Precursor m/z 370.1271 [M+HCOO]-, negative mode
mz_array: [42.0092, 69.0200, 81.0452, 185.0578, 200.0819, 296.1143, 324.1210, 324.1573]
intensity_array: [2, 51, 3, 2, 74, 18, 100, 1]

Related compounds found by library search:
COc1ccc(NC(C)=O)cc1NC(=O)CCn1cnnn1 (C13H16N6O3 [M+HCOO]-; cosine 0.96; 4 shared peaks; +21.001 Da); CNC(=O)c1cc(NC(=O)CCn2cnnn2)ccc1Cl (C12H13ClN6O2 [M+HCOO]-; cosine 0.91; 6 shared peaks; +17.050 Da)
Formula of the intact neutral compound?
C15H15N7O2
Determine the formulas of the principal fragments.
324.1210 C15H14N7O2-; 81.0452 C4H5N2-; 69.0200 CHN4-
What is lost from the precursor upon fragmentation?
CH2O2 (formic acid from the adduct) to 324.1210
double_bond_equivalents:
12
Inferred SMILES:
Cn1ccnc1C(=O)c1ccc(NC(=O)CCn2cnnn2)cc1
Which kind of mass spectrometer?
Orbitrap ID-X
CE:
stepped or merged NCE 15/20/60
